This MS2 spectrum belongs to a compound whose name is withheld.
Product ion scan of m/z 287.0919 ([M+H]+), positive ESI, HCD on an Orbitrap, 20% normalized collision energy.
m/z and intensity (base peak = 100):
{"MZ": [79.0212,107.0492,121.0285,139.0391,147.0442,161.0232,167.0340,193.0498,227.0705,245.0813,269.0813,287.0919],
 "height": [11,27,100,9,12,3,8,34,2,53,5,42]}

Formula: C16H14O5
Smiles: Oc1c(O)ccc(C=CC(=O)c2ccc(O)cc2)c1OC
Name: Licochalcone B
Main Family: Fabaceae
